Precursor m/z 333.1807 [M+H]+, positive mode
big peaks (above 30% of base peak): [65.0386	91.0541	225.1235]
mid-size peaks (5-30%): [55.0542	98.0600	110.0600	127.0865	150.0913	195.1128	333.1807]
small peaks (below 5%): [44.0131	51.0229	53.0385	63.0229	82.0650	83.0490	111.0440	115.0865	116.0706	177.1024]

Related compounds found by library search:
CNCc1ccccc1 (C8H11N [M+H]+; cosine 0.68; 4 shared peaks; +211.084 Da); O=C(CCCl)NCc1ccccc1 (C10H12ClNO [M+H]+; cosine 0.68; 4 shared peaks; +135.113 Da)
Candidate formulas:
C18H24N2O4 (-0.6 ppm), C15H28ClF3O2 (+1.3 ppm), C10H26ClFN6O3 (-1.4 ppm), C18H30ClFS (-2.0 ppm), C13H27F3N2O2S (-3.3 ppm); 20 CHNOPSFCl formulas within 5 ppm
Provide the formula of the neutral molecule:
C18H24N2O4
How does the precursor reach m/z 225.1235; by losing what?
C7H8O
Which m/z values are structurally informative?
91.0541 = benzyl/tropylium
functional_groups:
amide, benzene ring
Which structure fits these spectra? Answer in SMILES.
c1ccccc1COC1(C(=O)N2CC(CC(N)=O)C2)CCOCC1
Instrument:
Orbitrap ID-X, MSn scans merged into one pseudo-MS2
Which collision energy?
NCE 20/30/40/60 merged
